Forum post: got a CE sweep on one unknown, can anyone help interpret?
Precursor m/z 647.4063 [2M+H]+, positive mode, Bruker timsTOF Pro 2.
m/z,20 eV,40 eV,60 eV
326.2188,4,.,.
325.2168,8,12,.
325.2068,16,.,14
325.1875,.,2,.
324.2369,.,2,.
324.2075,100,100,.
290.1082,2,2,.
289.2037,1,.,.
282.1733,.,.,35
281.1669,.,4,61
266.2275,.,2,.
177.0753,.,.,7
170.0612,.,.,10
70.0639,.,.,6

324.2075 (C20H26N3O+) dominates at low energy and 281.1669 (C18H21N2O+) at high energy.
{"fragments": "324.2075 C20H26N3O+; 281.1669 C18H21N2O+", "formula": "C20H25N3O", "smiles": "c1ccc(CC(=O)N2CCCC23CCN(C)CC3)c2cccnc12"}
